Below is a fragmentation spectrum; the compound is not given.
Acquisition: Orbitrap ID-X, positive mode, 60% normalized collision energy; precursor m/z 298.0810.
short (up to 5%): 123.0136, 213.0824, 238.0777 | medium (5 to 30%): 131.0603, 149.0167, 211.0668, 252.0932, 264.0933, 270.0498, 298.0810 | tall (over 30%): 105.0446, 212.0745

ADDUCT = [M+H]+
FORMULA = C16H12FN3S
SMILES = Fc1ccc(-c2nc3n(c2-c2ccncc2)CCS3)cc1
